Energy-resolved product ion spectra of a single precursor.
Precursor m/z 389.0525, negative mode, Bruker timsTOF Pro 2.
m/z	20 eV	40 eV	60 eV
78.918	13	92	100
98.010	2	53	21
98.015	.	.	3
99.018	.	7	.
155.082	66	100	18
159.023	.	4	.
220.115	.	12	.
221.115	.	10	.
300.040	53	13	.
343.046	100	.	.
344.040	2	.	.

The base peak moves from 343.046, C14H17BrFN2O2-, at the lowest energy to 78.918, Br-, at the highest.
1. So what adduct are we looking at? [M+HCOO]-
2. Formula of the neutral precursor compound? C14H18BrFN2O2
3. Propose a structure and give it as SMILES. Cc1c(Br)cc(F)cc1C(=O)N(CC(N)=O)CC(C)C
